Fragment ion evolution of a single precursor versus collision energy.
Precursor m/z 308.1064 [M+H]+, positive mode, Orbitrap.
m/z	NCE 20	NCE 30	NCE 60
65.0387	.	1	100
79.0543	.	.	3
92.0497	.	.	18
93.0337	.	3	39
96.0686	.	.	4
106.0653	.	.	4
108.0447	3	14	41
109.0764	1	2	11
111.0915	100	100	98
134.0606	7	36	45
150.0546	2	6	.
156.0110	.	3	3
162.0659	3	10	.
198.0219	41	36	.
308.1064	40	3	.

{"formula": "C14H17N3O3S", "smiles": "CCc1nc(C)cn1S(=O)(=O)c1ccc(NC(C)=O)cc1"}
